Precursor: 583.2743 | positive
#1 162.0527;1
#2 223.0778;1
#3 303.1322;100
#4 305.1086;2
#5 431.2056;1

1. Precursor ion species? [2M+Na]+
2. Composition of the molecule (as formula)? C14H20N2O4
3. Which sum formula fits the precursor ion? C28H40N4NaO8+
4. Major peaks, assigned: 303.1322 C14H20N2NaO4+
5. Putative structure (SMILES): Cc1cc(CCC(=O)N2CCC(CC(=O)O)CC2)no1
6. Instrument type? Bruker timsTOF Pro 2
7. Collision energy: 60 eV
8. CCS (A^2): 220.9
